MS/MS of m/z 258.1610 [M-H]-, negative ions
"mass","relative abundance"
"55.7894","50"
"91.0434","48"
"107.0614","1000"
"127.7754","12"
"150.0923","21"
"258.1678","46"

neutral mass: 259.1685
candidate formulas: C15H21N3O (-0.7 ppm), C10H21F4N3 (+4.3 ppm), C12H22FN3O2 (-5.1 ppm), C8H18FN9 (+5.2 ppm), C14H26ClNO (-7.8 ppm); 6 CHNOPSFCl formulas within 10 ppm
formula: C15H21N3O
fragments: 107.0614 C6H7N2-; 91.0434 C6H5N-
rdbe: 7
groups: amide, primary amine, pyridine
smiles: NCc1cc(C(=O)NC2CC23CCCCC3)ccn1
instrument: Bruker timsTOF Pro 2
collision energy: 40 eV
ccs: 169.0
